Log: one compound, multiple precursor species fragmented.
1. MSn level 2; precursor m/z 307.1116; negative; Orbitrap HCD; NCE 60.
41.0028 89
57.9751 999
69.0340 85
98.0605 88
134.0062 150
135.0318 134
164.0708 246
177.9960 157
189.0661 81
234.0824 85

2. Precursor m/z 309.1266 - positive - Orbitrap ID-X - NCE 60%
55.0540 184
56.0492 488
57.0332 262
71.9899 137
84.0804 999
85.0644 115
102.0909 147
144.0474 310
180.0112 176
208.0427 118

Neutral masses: 308.1189 from 307.1116 as [M-H]-; 308.1193 from 309.1266 as [M+H]+.
1. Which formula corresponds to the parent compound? C15H20N2O3S
2. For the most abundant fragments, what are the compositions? from the [M+H]+ precursor, 144.0474 C6H10NOS+, 84.0804 C5H10N+, 57.0332 C3H5O+, 56.0492 C3H6N+, 55.0540 C4H7+
3. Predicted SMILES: CCOC(=O)c1ccc(NC(=S)N2CCC(O)CC2)cc1
4. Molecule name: ethyl 4-[(4-hydroxypiperidine-1-carbothioyl)amino]benzoate
